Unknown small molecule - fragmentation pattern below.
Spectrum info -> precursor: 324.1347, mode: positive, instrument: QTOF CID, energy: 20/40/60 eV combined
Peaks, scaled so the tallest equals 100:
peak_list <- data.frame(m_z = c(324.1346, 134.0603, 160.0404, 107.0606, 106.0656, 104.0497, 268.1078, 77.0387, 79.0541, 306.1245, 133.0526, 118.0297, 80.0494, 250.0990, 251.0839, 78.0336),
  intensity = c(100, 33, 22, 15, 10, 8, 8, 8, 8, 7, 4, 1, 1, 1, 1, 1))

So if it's [M+H]+, the molecule itself is 324.1347 - 1.0073 = 323.1274 Da.
Within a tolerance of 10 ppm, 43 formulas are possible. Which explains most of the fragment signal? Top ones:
C18H17N3O3 +1.3 ppm, 99%
C13H18ClN7O +4.0 ppm, 100%
C12H18N7O2P +4.5 ppm, 100%
Fragment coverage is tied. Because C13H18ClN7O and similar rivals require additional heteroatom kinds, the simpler C18H17N3O3 is chosen (+1.3 ppm; RDBE 12).
With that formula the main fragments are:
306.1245 C18H16N3O2+, loss of water (H2O)
268.1078 C15H14N3O2+, loss of C3H4O
160.0404 C9H6NO2+, loss of C9H12N2O
134.0603 C8H8NO+, loss of C10H10N2O2
107.0606 C6H7N2+, loss of C12H11NO3
106.0656 C7H8N+, loss of C11H10N2O3
104.0497 C7H6N+, loss of C11H12N2O3
79.0541 C6H7+, loss of C12H11N3O3
77.0387 C6H5+, loss of C12H13N3O3; phenyl
Candidate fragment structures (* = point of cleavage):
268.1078 *Nc1ccc(NC(=O)c2cc3nc(C)ccc3o2)cc1
160.0404 *C(=O)c1cc2nc(C)ccc2o1
134.0603 *c1cc2nc(C)ccc2o1
107.0606 *Nc1ccc(N*)cc1
The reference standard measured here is 5-methyl-N-(4-propanamidophenyl)furo[3,2-b]pyridine-2-carboxamide, C18H17N3O3, CCC(=O)Nc1ccc(NC(=O)c2cc3nc(C)ccc3o2)cc1.
